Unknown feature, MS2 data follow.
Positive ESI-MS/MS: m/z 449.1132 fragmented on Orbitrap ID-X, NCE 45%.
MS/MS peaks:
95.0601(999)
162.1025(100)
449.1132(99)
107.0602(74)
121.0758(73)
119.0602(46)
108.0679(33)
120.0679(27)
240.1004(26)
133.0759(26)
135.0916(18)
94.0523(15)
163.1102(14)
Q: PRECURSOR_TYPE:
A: [M+H]+
Q: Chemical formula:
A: C20H24N4O2S3
Q: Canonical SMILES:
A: CC(C)(C)c1csc(-c2csc(S(=O)(=O)N3CCN(c4ccccn4)CC3)c2)n1
Q: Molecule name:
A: 1-{[4-(4-TERT-BUTYL-1,3-THIAZOL-2-YL)THIOPHEN-2-YL]SULFONYL}-4-(PYRIDIN-2-YL)PIPERAZINE
